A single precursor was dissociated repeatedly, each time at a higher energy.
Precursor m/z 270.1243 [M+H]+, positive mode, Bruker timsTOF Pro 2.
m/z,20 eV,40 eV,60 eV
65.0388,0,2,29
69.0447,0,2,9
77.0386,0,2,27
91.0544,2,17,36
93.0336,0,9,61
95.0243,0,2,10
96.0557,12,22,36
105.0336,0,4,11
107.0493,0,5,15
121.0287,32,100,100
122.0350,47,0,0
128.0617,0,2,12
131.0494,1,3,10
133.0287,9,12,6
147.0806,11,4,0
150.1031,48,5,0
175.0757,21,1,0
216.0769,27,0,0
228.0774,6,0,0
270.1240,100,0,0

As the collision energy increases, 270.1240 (C15H16N3O2+) gives way to 121.0287 (C7H5O2+) as the dominant ion.
Formula: C15H15N3O2
Smiles: O=C(Nc1cnccn1)c1ccccc1OCC1CC1
